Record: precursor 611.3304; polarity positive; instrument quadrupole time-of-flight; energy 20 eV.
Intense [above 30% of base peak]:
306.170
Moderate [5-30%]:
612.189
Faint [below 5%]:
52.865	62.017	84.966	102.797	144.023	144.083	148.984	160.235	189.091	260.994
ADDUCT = [2M+H]+
NEUTRAL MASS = 305.1627
FORMULA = C17H23NO4
FRAGMENTS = 306.170 C17H24NO4+
RDBE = 7
SMILES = CC(C)C1OCCC1C(=O)Nc1cccc(CCC(=O)O)c1
